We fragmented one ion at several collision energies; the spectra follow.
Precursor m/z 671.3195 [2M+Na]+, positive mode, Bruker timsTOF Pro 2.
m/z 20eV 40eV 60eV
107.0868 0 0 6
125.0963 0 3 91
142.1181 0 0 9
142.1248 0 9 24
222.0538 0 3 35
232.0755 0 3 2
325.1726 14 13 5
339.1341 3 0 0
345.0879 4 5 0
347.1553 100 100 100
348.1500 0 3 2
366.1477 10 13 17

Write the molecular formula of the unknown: C17H22F2N2O2. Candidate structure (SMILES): CC1(C)C(NC(=O)NCCc2cccc(F)c2F)C2CCOC21.
